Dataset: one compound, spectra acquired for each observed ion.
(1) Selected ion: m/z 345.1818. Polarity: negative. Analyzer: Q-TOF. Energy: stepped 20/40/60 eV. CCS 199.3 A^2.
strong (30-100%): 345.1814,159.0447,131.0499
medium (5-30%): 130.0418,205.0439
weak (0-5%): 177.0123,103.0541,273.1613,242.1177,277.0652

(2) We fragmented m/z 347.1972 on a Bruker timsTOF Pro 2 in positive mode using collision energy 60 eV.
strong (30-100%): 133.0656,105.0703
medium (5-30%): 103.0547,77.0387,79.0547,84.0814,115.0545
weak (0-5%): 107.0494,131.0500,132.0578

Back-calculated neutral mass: 346.1891 from 345.1818 as [M-H]-, 346.1899 from 347.1972 as [M+H]+.
Question: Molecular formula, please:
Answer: C19H26N2O4
Question: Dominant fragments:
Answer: from the [M-H]- precursor, 159.0447 C10H7O2-; 131.0499 C9H7O-; 130.0418 C9H6O-; 103.0541 C8H7-
Question: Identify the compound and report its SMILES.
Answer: c1(O)cccc2c1C(C(=O)N1CCC(N(C)C(=O)OCC)CC1)CC2
